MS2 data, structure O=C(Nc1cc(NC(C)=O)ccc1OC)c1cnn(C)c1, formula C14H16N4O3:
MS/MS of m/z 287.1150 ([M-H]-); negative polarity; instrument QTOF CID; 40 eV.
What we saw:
above 30% of base peak	164.0597 [C8H8N2O2-] / 175.0149 / 191.0472 [C9H7N2O3-] / 257.0688 [C12H9N4O3-]
5-30%	121.0402 / 148.0265 / 149.0356 / 213.0514
